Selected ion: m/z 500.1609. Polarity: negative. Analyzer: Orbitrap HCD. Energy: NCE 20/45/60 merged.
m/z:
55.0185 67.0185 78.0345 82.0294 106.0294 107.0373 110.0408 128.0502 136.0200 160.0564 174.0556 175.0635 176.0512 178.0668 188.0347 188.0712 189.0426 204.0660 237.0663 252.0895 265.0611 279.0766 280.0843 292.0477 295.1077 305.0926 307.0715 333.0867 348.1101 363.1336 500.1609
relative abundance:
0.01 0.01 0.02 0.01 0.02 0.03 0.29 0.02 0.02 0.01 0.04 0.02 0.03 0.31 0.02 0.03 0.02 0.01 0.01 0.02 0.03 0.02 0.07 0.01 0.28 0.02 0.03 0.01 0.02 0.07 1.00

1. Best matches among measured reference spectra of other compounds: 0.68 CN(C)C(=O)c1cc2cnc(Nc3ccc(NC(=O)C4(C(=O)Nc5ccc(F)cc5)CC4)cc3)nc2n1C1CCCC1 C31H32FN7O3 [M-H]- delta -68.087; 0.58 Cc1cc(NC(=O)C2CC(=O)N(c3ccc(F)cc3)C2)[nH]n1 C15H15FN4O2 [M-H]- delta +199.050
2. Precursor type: [M-H]-
3. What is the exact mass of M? 501.1700
4. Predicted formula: C28H24FN3O5
5. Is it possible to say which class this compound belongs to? Organooxygen compounds / Ethers
6. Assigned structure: c1cc(NC(=O)C2(C(=O)Nc3ccc(F)cc3)CC2)ccc1Oc1ccnc2cc(OC)c(OC)cc12
7. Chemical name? Cabozantinib
